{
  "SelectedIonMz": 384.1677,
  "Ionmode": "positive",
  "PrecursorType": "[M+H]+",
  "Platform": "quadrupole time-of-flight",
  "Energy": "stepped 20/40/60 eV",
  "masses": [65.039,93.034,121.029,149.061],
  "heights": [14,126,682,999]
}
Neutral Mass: 383.1594
Candidate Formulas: C15H29NO8S (-2.5 ppm), C19H21N5O4 (+2.8 ppm), C14H27F2N5OS2 (-5.4 ppm), C18H25NO8 (+6.3 ppm); 80 CHNOPSFCl formulas within 10 ppm
Formula: C19H21N5O4
Fragments: 149.061 C9H9O2+; 121.029 C7H5O2+; 93.034 C6H5O+
Name: 4-(4-ethoxybenzoyl)-3-[5-(1-methyl-1H-pyrazol-4-yl)-1,2,4-oxadiazol-3-yl]morpholine
Smiles: c1cc(C(=O)N2CCOCC2c2noc(-c3cnn(C)c3)n2)ccc1OCC
